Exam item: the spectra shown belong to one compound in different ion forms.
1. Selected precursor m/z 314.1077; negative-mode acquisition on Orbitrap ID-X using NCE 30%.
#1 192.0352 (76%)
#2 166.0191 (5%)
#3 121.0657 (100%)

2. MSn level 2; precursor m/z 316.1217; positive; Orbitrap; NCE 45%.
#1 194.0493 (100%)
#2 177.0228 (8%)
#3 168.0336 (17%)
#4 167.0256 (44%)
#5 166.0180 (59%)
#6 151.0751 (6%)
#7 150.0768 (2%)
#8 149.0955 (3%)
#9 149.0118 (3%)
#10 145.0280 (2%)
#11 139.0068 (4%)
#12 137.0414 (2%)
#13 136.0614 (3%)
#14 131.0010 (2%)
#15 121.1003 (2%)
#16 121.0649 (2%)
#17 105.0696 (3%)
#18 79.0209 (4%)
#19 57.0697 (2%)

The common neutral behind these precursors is 315.1150 from 314.1077 as [M-H]-; 315.1144 from 316.1217 as [M+H]+.
Neutral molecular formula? C15H17N5OS. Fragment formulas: from the [M-H]- precursor, 192.0352 C7H6N5S-; 166.0191 C5H4N5S-; 121.0657 C8H9O-. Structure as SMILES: Cc1ccc(OCCSc2nc3ncnc(N)c3[nH]2)cc1C. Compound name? 8-{[2-(3,4-dimethylphenoxy)ethyl]sulfanyl}-9H-purin-6-ylamine.
